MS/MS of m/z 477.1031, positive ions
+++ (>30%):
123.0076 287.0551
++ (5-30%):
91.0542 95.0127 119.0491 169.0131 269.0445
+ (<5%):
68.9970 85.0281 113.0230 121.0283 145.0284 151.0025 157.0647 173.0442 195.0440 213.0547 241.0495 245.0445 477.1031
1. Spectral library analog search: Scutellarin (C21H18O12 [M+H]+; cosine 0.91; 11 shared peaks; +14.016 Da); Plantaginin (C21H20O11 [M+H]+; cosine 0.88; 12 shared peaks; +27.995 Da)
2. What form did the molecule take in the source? [M+H]+
3. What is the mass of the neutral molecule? 476.0955
4. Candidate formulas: C22H20O12 (+0.7 ppm), C11H22ClF4N6O6P (-1.0 ppm), C14H25Cl2F3N2O8 (+3.8 ppm); 234 CHNOPSFCl formulas within 5 ppm
5. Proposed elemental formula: C22H20O12
6. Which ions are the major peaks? 287.0551 C15H11O6+; 269.0445 C15H9O5+; 169.0131 C7H5O5+; 123.0076 C6H3O3+; 95.0127 C5H3O2+
7. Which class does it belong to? Phenylpropanoids and polyketides > Flavonoids
8. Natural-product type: Shikimates and Phenylpropanoids / Flavonoids
9. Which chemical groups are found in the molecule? ester; phenol; alcohol; methoxy; glycoside; benzene ring
10. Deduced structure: c1(O)c(O)c(OC2OC(C(=O)OC)C(O)C(O)C2O)cc2oc(-c3ccc(O)cc3)cc(=O)c12
11. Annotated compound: Scutellarin methylester
12. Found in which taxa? Scoparia dulcis
13. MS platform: Orbitrap ID-X, MSn scans merged into one pseudo-MS2
14. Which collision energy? stepped or merged NCE 20/30/40/60
